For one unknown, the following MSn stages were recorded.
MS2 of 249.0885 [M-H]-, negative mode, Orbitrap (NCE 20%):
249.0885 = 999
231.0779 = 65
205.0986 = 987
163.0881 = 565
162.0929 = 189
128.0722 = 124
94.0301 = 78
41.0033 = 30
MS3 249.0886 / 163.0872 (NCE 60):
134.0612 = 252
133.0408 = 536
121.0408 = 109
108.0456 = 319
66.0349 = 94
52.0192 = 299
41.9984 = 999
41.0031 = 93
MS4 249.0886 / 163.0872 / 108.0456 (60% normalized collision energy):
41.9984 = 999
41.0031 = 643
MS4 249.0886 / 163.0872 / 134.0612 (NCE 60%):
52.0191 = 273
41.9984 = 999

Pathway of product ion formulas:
C12H13N2O4-, minus C3H2O3 gives C9H11N2O-, minus C3H5N gives C6H6NO-
C12H13N2O4-, minus C3H2O3 gives C9H11N2O-, minus CH3N gives C8H8NO-
{"formula": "C12H14N2O4", "smiles": "O=C(O)C1CCCCN1C(=O)c1ccc(=O)[nH]c1"}
